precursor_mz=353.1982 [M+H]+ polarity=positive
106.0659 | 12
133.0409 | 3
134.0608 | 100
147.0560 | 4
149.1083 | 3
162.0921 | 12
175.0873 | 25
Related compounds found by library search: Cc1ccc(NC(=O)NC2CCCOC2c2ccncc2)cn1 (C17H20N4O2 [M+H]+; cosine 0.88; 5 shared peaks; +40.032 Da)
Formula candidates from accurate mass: C15H27F3N4S (+0.2 ppm), C17H25FN4O3 (-0.4 ppm), C20H24N4O2 (+2.8 ppm), C16H30ClFN2O3 (-5.6 ppm); 39 CHNOPSFCl formulas within 10 ppm
Formula: C20H24N4O2
Can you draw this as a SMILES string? C1CCc2cc(NC(=O)NC3CCCOC3c3ccncc3)cnc2C1
Which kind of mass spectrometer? Bruker timsTOF Pro 2
CE: 60 eV
Collision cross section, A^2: 184.7
